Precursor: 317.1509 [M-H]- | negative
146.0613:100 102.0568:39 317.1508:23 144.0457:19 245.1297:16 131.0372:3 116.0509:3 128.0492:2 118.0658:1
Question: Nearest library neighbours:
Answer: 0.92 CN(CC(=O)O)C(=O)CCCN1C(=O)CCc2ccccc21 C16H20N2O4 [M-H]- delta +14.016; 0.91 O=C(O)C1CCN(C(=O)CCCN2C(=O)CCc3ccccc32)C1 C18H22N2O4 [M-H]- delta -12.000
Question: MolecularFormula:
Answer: C17H22N2O4
Question: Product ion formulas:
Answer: 146.0613 C9H8NO-; 144.0457 C9H6NO-; 102.0568 C4H8NO2-
Question: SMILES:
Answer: CN(CCC(=O)O)C(=O)CCCN1C(=O)CCc2ccccc21
Question: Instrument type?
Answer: Bruker timsTOF Pro 2
Question: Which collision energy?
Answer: stepped 20/40/60 eV
Question: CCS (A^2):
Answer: 176.7
